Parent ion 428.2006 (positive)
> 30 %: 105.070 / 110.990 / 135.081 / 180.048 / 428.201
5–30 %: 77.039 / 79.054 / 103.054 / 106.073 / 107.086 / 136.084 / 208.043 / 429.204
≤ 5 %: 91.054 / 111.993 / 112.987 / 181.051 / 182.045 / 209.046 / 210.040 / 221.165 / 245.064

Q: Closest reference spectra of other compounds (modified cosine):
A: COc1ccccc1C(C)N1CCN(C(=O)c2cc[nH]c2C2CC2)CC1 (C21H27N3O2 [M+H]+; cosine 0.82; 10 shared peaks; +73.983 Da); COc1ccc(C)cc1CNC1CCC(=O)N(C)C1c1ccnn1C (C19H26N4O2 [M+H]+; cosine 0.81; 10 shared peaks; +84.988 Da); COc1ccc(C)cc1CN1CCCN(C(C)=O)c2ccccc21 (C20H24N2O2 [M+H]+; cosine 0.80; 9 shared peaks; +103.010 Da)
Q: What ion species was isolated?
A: [M+H]+
Q: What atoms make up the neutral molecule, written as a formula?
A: C23H29N3O3S
Q: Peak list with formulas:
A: 208.043 C10H10NO2S+; 180.048 C9H10NOS+; 135.081 C9H11O+; 110.990 C5H3OS+; 107.086 C8H11+; 105.070 C8H9+; 79.054 C6H7+; 77.039 C6H5+
Q: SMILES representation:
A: COc1ccc(C)cc1CN1CCN(C(=O)C2CCCN2C(=O)c2cccs2)CC1
Q: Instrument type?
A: Bruker timsTOF Pro 2
Q: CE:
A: 20/40/60 eV combined
Q: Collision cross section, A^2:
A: 197.2
